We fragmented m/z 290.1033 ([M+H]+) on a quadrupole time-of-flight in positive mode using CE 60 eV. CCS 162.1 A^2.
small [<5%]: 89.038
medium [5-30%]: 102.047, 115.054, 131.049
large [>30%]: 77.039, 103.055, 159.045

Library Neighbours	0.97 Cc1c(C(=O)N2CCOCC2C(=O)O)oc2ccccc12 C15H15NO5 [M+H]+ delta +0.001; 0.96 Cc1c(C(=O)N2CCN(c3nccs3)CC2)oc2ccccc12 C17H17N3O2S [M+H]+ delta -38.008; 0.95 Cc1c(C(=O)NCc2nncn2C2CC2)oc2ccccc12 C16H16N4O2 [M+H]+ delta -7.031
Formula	C15H15NO5
Smiles	Cc1c(C(=O)N2CCOC(C(=O)O)C2)oc2ccccc12
